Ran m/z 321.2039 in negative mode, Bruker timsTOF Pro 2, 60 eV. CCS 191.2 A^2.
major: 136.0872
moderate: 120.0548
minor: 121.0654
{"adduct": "[M-H]-", "neutral_mass": "322.2117", "candidate_formulas": "C15H26N6O2 (-1.7 ppm), C14H30N2O6 (+2.5 ppm), C17H32F2OS (-9.4 ppm); 16 CHNOPSFCl formulas within 10 ppm", "formula": "C15H26N6O2", "smiles": "n12c(C(C)C)nnc1C(C)N(C(=O)NC(C)C(=O)N(C)C)CC2"}
